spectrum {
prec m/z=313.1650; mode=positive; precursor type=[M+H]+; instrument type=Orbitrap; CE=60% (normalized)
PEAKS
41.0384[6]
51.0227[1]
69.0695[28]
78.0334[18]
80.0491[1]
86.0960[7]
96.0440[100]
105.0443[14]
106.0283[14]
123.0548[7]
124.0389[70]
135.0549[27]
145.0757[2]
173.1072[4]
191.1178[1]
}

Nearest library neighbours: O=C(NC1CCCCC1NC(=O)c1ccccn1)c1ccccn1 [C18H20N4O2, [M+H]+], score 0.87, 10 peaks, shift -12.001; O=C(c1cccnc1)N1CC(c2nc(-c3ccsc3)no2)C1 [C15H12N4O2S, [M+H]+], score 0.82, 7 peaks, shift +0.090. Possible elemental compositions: C14H26F2O3S (+2.1 ppm), C17H20N4O2 (-2.9 ppm), C8H22FN8O2P (-3.2 ppm); 16 CHNOPSFCl formulas within 5 ppm. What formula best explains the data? C17H20N4O2. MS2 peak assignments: 135.0549 C7H7N2O+, 105.0443 C6H5N2+, 96.0440 C5H6NO+, 78.0334 C5H4N+, 69.0695 C5H9+. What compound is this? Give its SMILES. O=C(NCCCCCNC(=O)c1ccccn1)c1ccccn1.
